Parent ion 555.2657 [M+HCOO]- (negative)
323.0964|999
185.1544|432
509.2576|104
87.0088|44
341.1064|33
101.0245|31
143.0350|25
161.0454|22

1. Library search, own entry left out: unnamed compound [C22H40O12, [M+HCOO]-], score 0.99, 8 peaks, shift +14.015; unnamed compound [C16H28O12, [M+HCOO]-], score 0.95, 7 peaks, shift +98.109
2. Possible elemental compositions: C23H42O12 (-0.3 ppm), C24H43FO8S (+2.4 ppm), C31H34F4N2 (+3.3 ppm), C20H42N6O5S2 (+3.3 ppm), C21H41F3O10 (+4.5 ppm); 106 CHNOPSFCl formulas within 5 ppm
3. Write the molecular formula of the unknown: C23H42O12
4. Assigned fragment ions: 509.2576 C23H41O12-, 185.1544 C11H21O2-, 101.0245 C4H5O3-, 87.0088 C3H3O3-
5. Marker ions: 185.1544 = fatty acyl carboxylate 11:0
6. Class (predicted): Lipids and lipid-like molecules / Saccharolipids
7. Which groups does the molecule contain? ester, alcohol, glycoside, long alkyl chain
8. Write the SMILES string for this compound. OC1C(OC2OC(CO)C(O)C(O)C2O)OC(COC(=O)CCCCCCCC(C)C)C(O)C1O
9. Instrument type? Orbitrap ID-X
10. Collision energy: NCE 20
